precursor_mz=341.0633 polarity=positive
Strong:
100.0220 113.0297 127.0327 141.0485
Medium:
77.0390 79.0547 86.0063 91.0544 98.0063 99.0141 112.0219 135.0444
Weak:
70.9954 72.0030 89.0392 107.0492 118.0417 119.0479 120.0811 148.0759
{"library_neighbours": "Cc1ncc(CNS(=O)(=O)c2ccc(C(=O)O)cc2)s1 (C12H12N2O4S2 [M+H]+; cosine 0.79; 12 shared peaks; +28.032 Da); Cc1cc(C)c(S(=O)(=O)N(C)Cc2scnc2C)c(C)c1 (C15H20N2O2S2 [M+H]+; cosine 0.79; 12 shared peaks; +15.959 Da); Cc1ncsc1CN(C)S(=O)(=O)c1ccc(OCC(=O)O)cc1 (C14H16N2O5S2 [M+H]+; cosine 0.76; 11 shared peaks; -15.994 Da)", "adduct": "[M+H]+", "neutral_mass": "340.0551", "candidate_formulas": "C15H12N6S2 (-1.4 ppm), C14H16N2O4S2 (+2.6 ppm), C16H14F2O4S (-6.1 ppm), C16H12ClF3N2O (-8.8 ppm); 119 CHNOPSFCl formulas within 10 ppm", "formula": "C14H16N2O4S2", "precursor_ion": "C14H17N2O4S2+", "fragments": "141.0485 C6H9N2S+, 127.0327 C5H7N2S+, 113.0297 C5H7NS+, 100.0220 C4H6NS+, 99.0141 C4H5NS+, 86.0063 C3H4NS+, 79.0547 C6H7+, 77.0390 C6H5+", "rdbe": "8", "smiles": "Cc1ncc(CN(C)S(=O)(=O)c2ccc(C(=O)O)c(C)c2)s1", "instrument": "Bruker timsTOF Pro 2", "collision_energy": "60 eV", "ccs": "182.9"}
